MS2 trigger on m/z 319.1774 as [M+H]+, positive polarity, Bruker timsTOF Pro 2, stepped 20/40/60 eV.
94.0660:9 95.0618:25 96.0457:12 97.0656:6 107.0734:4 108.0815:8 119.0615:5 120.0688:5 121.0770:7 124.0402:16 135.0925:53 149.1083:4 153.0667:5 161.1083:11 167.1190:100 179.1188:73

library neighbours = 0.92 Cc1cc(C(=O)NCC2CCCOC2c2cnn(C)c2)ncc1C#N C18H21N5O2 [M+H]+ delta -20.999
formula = C16H22N4O3
precursor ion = C16H23N4O3+
fragments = 179.1188 C10H15N2O+, 167.1190 C9H15N2O+, 135.0925 C8H11N2+, 124.0402 C6H6NO2+, 95.0618 C5H7N2+
rdbe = 8
smiles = Cc1nc(C)c(C(=O)NCC2CCCOC2c2cnn(C)c2)o1
name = 2,4-dimethyl-N-{[(2R,3S)-2-(1-methyl-1H-pyrazol-4-yl)oxan-3-yl]methyl}-1,3-oxazole-5-carboxamide
